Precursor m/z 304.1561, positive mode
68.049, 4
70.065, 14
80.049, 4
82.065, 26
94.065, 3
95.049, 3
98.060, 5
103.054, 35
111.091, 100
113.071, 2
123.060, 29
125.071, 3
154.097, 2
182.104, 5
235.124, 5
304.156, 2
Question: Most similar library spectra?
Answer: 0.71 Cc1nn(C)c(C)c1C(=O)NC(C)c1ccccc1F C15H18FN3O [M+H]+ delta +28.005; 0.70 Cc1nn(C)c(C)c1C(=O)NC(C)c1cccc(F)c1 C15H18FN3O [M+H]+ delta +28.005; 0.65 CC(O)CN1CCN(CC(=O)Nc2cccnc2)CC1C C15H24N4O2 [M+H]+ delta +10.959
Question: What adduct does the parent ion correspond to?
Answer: [M+H]+
Question: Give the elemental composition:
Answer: C15H18FN5O
Question: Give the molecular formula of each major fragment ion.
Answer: 182.104 C7H12N5O+; 123.060 C8H8F+; 111.091 C6H11N2+; 103.054 C8H7+; 98.060 C5H8NO+; 82.065 C5H8N+; 80.049 C5H6N+; 70.065 C4H8N+
Question: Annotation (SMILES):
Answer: CC(NC(=O)C1CCNc2c1nnn2C)c1ccc(F)cc1
Question: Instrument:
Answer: Orbitrap ID-X
Question: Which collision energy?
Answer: stepped or merged NCE 15/20/60
